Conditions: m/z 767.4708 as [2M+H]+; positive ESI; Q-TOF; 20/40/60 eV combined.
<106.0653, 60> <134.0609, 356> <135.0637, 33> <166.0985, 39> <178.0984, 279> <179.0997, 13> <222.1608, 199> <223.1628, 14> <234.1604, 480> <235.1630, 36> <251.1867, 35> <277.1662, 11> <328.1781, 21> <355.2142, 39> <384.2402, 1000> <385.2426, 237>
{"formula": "C21H29N5O2", "precursor_ion": "C42H59N10O4+", "smiles": "Cn1cc(C2C(CNC(=O)c3cc[nH]c3C3CC3)CC(=O)N2C(C)(C)C)cn1"}
